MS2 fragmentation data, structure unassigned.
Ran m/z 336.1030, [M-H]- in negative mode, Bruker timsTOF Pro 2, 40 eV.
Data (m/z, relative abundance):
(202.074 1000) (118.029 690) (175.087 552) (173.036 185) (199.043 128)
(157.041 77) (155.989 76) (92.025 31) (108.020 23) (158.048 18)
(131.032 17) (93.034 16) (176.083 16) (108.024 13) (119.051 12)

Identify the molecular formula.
C15H19N3O4S
Predicted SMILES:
CCn1cncc(NS(=O)(=O)c2ccc(OC(C)C)cc2)c1=O
